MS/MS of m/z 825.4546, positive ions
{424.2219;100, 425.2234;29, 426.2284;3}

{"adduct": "[2M+Na]+", "formula": "C22H31N3O4", "rdbe": "9", "instrument": "Bruker timsTOF Pro 2", "collision_energy": "60 eV", "ccs": "283.4"}
